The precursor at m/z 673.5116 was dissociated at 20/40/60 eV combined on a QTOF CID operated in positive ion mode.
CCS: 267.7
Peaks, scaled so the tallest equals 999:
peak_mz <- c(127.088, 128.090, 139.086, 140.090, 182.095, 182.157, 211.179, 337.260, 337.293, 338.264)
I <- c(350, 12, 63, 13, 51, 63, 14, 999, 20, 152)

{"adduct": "[2M+H]+", "formula": "C18H32N4O2", "precursor_ion": "C36H65N8O4+", "fragments": "337.260 C18H33N4O2+, 139.086 C7H11N2O+, 127.088 C6H11N2O+", "smiles": "COCCn1cc(CNC(=O)N2CCC(C)(C)CC(C)(C)C2)cn1", "name": "N-{[1-(2-methoxyethyl)-1H-pyrazol-4-yl]methyl}-3,3,5,5-tetramethylazepane-1-carboxamide"}
